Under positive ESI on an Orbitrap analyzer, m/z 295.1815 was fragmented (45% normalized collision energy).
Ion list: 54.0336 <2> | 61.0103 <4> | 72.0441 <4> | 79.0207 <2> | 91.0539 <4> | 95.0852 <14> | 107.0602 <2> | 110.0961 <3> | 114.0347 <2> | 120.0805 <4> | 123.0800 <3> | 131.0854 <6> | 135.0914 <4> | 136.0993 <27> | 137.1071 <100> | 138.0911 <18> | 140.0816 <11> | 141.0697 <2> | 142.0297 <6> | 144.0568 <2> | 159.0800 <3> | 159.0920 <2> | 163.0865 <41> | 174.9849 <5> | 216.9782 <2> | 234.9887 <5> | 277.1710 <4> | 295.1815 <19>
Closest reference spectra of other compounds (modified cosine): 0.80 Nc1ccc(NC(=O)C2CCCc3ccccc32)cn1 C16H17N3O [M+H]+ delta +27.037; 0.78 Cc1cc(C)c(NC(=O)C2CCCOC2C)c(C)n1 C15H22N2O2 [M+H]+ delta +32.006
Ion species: [M+H]+
Determine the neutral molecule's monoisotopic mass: 294.1732
Formulas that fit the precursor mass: C16H23FN2O2 (-0.5 ppm), C17H27O2P (-2.2 ppm), C18H27ClO (-2.8 ppm), C19H22N2O (+3.4 ppm); 8 CHNOPSFCl formulas within 5 ppm
What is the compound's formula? C19H22N2O
Annotate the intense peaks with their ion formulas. 163.0865 C9H11N2O+, 137.1071 C8H13N2+, 136.0993 C8H12N2+, 135.0914 C8H11N2+, 131.0854 C10H11+, 120.0805 C8H10N+, 91.0539 C7H7+, 72.0441 C3H6NO+
Diagnostic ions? 91.0539 = benzyl/tropylium
Groups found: amide; benzene ring; pyridine
What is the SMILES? C(=O)(Nc1c(C)cc(C)nc1C)C1CC1c1ccccc1C
